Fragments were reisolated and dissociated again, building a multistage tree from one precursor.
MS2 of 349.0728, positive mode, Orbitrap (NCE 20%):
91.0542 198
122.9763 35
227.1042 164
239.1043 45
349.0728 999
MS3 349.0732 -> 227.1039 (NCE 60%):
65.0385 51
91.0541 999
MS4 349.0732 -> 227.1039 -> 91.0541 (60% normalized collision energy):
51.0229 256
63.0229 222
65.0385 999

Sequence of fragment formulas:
C15H15Cl2N6+ -(C4H4Cl2)-> C11H11N6+ -(C4H4N6)-> C7H7+
Precursor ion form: [M+H]+. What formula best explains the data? C15H14Cl2N6. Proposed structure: ClC1(Cl)CC1CNc1ncnc2c1nnn2Cc1ccccc1.
